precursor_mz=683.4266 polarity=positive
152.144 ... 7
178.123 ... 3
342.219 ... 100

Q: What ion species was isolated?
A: [2M+H]+
Q: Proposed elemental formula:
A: C20H27N3O2
Q: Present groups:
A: amide, urea, benzene ring, piperidine
Q: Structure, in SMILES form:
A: CNC(=O)c1ccc(CNC(=O)N2CCCC3(CC=CCC3)C2)cc1
Q: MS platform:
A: Bruker timsTOF Pro 2
Q: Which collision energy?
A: 40 eV
Q: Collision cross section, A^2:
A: 257.8
